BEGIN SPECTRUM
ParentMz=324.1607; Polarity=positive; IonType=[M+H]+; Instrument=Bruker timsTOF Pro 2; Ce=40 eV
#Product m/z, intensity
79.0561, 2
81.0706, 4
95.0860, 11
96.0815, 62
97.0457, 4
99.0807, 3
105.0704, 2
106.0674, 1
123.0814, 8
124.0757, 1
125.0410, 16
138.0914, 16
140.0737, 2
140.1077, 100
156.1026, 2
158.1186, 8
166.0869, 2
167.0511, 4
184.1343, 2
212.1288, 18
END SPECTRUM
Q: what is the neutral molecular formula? C17H22FNO4
Annotation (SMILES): O=C(O)CCC1CCCN(C(=O)CCOc2ccc(F)cc2)C1
What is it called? 3-{1-[3-(4-fluorophenoxy)propanoyl]piperidin-3-yl}propanoic acid
